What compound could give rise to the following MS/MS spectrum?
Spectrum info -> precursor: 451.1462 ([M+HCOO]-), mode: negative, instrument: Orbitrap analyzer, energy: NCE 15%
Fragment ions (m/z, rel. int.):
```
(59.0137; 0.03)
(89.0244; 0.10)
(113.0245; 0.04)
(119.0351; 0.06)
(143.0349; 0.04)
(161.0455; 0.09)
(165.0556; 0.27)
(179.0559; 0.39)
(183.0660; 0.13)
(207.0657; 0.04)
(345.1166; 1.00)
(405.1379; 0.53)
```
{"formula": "C17H26O11", "smiles": "CC(=O)OC1(C)CC(O)C2(O)C=COC(OC3OC(CO)C(O)C(O)C3O)C12", "name": "8-O-Acetylharpagide"}
